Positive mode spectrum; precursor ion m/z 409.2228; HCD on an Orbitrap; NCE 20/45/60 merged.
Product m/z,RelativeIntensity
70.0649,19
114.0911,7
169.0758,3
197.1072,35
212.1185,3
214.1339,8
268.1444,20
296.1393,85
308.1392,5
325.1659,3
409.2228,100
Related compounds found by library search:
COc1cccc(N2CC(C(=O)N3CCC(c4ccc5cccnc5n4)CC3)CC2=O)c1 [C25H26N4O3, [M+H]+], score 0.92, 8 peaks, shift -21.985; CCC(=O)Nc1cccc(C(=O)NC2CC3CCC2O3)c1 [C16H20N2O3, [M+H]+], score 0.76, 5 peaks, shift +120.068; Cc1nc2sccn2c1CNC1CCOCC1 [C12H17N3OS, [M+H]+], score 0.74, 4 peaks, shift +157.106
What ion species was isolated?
[M+H]+
Mass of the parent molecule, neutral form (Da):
408.2161
Formulas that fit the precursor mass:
C23H28N4O3 (-1.5 ppm), C10H27F3N10O4 (-3.3 ppm), C13H29ClF4N8 (+3.8 ppm), C18H31F3N4OS (-3.8 ppm); 38 CHNOPSFCl formulas within 5 ppm
Molecular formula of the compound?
C23H28N4O3
MS2 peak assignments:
296.1393 C17H18N3O2+; 268.1444 C16H18N3O+; 214.1339 C13H16N3+; 197.1072 C13H13N2+; 70.0649 C4H8N+
Output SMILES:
C1COCCC1N1CC(C(=O)N2CCC(c3ccc4cccnc4n3)CC2)CC1=O
